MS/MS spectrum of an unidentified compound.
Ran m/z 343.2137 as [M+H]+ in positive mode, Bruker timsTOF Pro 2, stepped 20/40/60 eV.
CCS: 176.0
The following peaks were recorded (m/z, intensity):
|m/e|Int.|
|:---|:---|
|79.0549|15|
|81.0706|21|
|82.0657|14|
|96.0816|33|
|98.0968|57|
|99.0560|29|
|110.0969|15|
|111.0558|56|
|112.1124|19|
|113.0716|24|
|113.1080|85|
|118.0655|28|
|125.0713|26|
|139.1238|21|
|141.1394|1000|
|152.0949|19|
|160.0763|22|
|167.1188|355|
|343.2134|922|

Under [M+H]+, neutral M equals 343.2137 - 1.0073 = 342.2064 Da.
Formula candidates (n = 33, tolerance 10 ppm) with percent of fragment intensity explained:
C16H27FN4O3 -0.9 ppm, 99%
C17H31N2O3P -2.4 ppm, 99%
C19H26N4O2 +2.5 ppm, 100%
C12H23FN10O +7.0 ppm, 100%
Coverage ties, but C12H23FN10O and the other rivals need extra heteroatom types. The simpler C19H26N4O2 is right (+2.5 ppm; RDBE 9).
Identify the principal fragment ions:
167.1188 C9H15N2O+, loss of C10H12N2O
141.1394 C8H17N2+, loss of C11H10N2O2
113.1080 C6H13N2+, loss of C13H14N2O2
111.0558 C5H7N2O+, loss of C14H20N2O
98.0968 C6H12N+, loss of C13H15N3O2
96.0816 C6H10N+, loss of C13H17N3O2
Each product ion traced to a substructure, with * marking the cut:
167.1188 *C(=O)N1CCC2CCC(C1)N2C
141.1394 *N1CCC2CCC(C1)N2C
Result: 9-methyl-N-[(2-oxo-1,2,3,4-tetrahydroquinolin-4-yl)methyl]-3,9-diazabicyclo[4.2.1]nonane-3-carboxamide | C19H26N4O2 | CN1C2CCC1CN(C(=O)NCC1CC(=O)Nc3ccccc31)CC2
